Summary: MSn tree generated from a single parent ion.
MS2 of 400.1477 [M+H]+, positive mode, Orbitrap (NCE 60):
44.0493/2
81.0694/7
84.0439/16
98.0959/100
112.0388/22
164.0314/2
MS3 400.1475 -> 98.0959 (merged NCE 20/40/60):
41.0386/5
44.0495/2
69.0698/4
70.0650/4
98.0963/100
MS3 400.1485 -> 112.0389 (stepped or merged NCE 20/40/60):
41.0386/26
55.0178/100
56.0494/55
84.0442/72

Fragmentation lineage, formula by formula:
C18H21F3N3O4+ -(C12H9F3N2O4)-> C6H12N+
C18H21F3N3O4+ -(C13H15F3N2O2)-> C5H6NO2+
Formula: C18H20F3N3O4
Smiles: O=C(CN1C(=O)CCC1=O)N1CCC(COc2cccc(C(F)(F)F)n2)CC1
